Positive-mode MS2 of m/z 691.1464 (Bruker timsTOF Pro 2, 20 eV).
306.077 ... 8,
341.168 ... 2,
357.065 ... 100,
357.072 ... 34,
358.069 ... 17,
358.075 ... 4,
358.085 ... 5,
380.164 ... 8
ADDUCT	[2M+Na]+
FORMULA	C16H15FN2O3S
